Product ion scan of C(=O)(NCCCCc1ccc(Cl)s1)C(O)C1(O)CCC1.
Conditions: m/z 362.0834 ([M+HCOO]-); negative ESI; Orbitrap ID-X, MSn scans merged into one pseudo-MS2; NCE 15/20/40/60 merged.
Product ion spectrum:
316.0776 100 C14H19ClNO3S-
101.0607 60 C5H9O2-
123.0276 19 C7H7S-
44.9979 15
210.0593 15 C10H12NO2S-
74.0247 10 C2H4NO2-
99.0451 4 C5H7O2-
246.0358 3 C10H13ClNO2S-
152.0541 3 C8H10NS-
71.0502 2 C4H7O-
73.0294 2 C3H5O2-
